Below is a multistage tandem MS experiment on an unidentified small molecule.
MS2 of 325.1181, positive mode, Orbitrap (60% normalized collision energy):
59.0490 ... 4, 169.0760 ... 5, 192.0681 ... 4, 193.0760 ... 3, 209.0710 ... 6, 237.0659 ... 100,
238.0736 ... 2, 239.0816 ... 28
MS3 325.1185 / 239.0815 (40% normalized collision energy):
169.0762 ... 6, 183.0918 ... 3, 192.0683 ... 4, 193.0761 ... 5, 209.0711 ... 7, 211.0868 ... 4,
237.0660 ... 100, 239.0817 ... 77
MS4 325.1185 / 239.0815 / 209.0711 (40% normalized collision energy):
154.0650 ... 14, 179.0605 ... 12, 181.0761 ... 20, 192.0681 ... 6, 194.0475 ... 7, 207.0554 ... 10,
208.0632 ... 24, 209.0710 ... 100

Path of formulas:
C18H17N2O4+, minus C4H6O2 gives C14H11N2O2+, minus CH2O gives C13H9N2O+
Adduct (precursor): [M+H]+
State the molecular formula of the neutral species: C18H16N2O4
Output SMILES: CC(C)(Oc1cc2c(cc1-c1cncc(C#N)c1)CCO2)C(=O)O
